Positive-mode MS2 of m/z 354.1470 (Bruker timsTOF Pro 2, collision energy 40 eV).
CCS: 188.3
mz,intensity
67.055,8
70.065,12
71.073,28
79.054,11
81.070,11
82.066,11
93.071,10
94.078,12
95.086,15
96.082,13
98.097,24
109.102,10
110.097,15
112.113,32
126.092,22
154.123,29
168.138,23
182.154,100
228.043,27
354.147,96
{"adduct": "[M+H]+", "formula": "C18H24ClNO4", "rdbe": "7", "name": "3-chloro-4-{2-[3-(oxan-4-yl)pyrrolidin-1-yl]ethoxy}benzoic acid", "smiles": "O=C(O)c1ccc(OCCN2CCC(C3CCOCC3)C2)c(Cl)c1"}
